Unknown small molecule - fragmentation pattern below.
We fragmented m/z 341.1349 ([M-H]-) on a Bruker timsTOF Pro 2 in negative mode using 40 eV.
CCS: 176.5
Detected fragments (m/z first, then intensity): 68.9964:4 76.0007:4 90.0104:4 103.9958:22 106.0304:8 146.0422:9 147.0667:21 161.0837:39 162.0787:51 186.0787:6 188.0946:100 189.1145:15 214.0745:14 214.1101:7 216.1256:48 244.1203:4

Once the [M-H]- adduct is accounted for, M = 341.1349 + 1.0073 = 342.1422 Da.
63 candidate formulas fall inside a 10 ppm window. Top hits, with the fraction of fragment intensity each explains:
C14H17F3N6O +1.7 ppm, 100%
C16H23FN2O3S +2.4 ppm, 99%
C16H26N2O2S2 -4.1 ppm, 93%
C13H21F3N2O5 +5.6 ppm, 94%
C19H22N2O2S +5.8 ppm, 93%
The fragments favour C14H17F3N6O (+1.7 ppm; RDBE 8).
The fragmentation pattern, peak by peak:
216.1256 C11H14N5-, loss of C3H2F3NO
188.0946 C9H10N5-, loss of C5H6F3NO
162.0787 C7H8N5-, loss of C7H8F3NO
161.0837 C8H9N4-, loss of C6H7F3N2O
103.9958 C3F2NO-, loss of C11H16FN5
Everything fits 1-{1,6-dimethyl-1H-pyrazolo[3,4-d]pyrimidin-4-yl}-N-(2,2,2-trifluoroethyl)pyrrolidine-2-carboxamide, C14H17F3N6O, SMILES Cc1nc(N2CCCC2C(=O)NCC(F)(F)F)c2cnn(C)c2n1.
